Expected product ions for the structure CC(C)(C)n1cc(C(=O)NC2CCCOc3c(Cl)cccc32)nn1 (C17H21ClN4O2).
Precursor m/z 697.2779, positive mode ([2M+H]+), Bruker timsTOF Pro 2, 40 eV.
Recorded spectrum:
85.040 = 0.07
113.046 = 0.65
169.110 = 1.00
181.042 = 0.80
CCS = 254.0
